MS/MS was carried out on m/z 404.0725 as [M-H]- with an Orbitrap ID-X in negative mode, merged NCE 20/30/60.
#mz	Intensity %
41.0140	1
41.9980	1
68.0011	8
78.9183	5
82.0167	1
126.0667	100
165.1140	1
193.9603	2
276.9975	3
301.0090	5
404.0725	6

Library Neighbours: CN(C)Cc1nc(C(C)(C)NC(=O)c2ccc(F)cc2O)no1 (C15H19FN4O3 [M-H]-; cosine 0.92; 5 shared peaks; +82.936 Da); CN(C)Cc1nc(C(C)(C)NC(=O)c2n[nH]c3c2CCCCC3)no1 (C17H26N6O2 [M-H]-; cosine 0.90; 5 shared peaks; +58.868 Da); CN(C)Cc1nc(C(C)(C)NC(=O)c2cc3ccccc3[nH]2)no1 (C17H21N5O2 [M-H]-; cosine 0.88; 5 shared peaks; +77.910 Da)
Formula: C17H20BrN5O2
Fragments: 301.0090 C13H10BrN4-; 276.9975 C12H10BrN2O-; 126.0667 C5H8N3O-; 78.9183 Br-; 68.0011 C2N2O-
Diagnostic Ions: 78.9183 = bromide
Smiles: CN(C)Cc1nc(C(C)(C)NC(=O)c2cc3ccc(Br)cc3[nH]2)no1
